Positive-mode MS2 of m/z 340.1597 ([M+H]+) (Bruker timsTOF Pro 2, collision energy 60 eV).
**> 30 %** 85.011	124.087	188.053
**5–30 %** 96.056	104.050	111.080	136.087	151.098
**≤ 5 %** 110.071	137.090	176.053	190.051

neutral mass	339.1518
formula	C18H21N5S
precursor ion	C18H22N5S+
smiles	CCc1nnc2n1CCN(Cc1sc(-c3ccccc3)nc1C)C2
